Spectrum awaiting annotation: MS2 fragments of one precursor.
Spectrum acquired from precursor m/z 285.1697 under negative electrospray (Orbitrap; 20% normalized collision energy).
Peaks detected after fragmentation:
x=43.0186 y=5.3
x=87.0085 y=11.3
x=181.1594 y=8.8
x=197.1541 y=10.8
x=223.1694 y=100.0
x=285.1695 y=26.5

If [M-H]- is correct, the neutral compound is 285.1697 + 1.0073 = 286.1770 Da.
6 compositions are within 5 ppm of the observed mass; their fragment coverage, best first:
C15H26O5 -3.7 ppm, 100%
C16H27FOS +1.1 ppm, 10%
C8H23FN6O4 +1.7 ppm, 4%
C13H25F3O3 +4.9 ppm, 4%
Only C15H26O5 explains m/z 223.1694, assigning it to C14H23O2-; C16H27FOS does not.
Most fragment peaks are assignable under C15H26O5, so it is kept (-3.7 ppm, RDBE 3).
Subformula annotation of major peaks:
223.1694 C14H23O2-, loss of CH2O3
197.1541 C12H21O2-, loss of C3H4O3
181.1594 C12H21O-, loss of C3H4O4
87.0085 C3H3O3-, loss of C12H22O2
43.0186 C2H3O-, loss of C13H22O4
Suggested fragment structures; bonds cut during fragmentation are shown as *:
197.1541 *C(CCCC=CCCCCC)C(=O)O
87.0085 *C(O)CC(=O)O
Any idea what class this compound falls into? Lipids and lipid-like molecules > Fatty Acyls > Fatty acids and conjugates
Name: 2-dec-4-enyl-3-hydroxypentanedioic acid; Formula: C15H26O5; SMILES: CCCCCC=CCCCC(C(=O)O)C(O)CC(=O)O
Spatial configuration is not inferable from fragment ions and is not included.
